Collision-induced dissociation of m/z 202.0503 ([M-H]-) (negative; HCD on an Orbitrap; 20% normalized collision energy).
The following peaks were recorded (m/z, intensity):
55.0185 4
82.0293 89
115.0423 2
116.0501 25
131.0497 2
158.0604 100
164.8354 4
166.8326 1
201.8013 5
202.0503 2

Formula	C11H9NO3
Smiles	Cc1onc(-c2ccccc2)c1C(=O)O
